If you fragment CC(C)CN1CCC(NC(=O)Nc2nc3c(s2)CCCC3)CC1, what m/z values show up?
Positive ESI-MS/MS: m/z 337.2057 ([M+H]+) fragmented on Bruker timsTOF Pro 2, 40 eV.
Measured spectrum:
large (>30%):
155.0644	181.0439	183.1496
medium (5-30%):
84.0816	127.0876	140.1440	157.1704
small (<5%):
138.1286
Ion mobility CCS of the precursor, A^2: 188.8
